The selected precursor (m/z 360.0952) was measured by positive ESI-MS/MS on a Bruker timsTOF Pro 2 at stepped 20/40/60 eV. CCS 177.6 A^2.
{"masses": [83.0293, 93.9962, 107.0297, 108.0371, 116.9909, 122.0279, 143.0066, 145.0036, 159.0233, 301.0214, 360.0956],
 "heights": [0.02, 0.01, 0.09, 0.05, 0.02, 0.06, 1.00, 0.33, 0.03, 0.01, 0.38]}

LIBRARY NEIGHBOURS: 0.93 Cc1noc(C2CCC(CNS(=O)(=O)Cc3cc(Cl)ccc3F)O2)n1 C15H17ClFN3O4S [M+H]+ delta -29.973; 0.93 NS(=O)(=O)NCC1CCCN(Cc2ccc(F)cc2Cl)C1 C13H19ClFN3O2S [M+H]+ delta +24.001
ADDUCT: [M+H]+
CANDIDATE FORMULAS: C16H9N9O2 (0.0 ppm), C15H19ClFN3O2S (+2.4 ppm), C12H17N5O6S (-5.7 ppm); 104 CHNOPSFCl formulas within 10 ppm
FORMULA: C15H19ClFN3O2S
FRAGMENTS: 143.0066 C7H5ClF+; 122.0279 C3H8NO2S+; 108.0371 C7H5F+; 107.0297 C7H4F+
GROUPS: sulfonamide; benzene ring; pyrazole; aryl fluoride; aryl chloride
SMILES: CCN(C)S(=O)(=O)c1c(C)nn(Cc2cc(F)ccc2Cl)c1C
